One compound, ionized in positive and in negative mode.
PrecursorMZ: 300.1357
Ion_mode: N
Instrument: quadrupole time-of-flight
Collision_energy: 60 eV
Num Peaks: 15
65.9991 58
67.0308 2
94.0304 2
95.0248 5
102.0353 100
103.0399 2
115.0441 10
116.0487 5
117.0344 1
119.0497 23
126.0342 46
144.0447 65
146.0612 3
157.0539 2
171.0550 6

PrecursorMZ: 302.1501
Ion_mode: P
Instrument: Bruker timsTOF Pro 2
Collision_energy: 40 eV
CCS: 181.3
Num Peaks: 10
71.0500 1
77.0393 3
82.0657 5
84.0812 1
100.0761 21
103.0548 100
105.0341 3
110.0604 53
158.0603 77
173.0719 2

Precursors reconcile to 301.1430 from 300.1357 as [M-H]-, 301.1428 from 302.1501 as [M+H]+.
Write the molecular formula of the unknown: C16H19N3O3. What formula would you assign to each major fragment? from the [M-H]- precursor, 171.0550 C10H7N2O-; 144.0447 C9H6NO-; 126.0342 C9H4N-; 115.0441 C8H5N-; 65.9991 C3NO-. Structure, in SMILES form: o1c(-c2ccccc2)cnc1CNC(=O)C1(O)CCCNC1.
